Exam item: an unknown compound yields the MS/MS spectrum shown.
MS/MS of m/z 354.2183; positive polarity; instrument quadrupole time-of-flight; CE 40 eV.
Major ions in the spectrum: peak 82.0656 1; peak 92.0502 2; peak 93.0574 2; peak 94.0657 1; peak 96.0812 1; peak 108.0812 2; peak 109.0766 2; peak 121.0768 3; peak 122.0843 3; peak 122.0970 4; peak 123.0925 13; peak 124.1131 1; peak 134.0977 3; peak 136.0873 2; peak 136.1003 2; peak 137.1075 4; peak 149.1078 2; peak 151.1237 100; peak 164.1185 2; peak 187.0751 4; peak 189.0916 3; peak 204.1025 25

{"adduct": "[M+H]+", "formula": "C21H27N3O2", "smiles": "c1(C(NCc2ccc(N(C)CC)nc2)C2CC2)ccc2c(c1)OCCO2"}
